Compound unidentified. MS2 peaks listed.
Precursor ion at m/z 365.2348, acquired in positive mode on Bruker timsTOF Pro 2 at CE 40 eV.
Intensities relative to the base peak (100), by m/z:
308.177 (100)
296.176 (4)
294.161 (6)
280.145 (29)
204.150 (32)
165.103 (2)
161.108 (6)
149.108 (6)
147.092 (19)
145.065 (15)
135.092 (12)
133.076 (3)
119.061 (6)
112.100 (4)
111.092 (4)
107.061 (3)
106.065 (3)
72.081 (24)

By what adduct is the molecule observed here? [M+H]+. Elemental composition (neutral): C22H28N4O. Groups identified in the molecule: amide, tertiary amine, aniline nitrogen, benzene ring, pyridine. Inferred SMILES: CN1CCCN(c2ccc(CNC(=O)c3ccc4c(c3)CCC4)cn2)CC1.
